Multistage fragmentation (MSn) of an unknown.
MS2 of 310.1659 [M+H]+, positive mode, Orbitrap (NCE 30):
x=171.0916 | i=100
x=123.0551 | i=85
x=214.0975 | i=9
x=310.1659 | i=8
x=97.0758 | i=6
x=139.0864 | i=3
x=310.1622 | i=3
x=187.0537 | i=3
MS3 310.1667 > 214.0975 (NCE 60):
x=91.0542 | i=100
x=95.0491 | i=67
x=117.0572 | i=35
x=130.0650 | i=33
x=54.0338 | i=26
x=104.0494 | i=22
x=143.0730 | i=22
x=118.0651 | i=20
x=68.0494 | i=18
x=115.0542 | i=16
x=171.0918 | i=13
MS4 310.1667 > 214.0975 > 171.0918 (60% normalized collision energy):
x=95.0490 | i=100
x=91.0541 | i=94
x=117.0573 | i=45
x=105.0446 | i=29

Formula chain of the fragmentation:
C17H20N5O+ -(C5H8N2)-> C12H12N3O+ -(CHNO)-> C11H11N2+
formula: C17H19N5O
smiles: n1(-c2ccccc2)ccc(CCNC(=O)c2cc(C)nn2C)n1
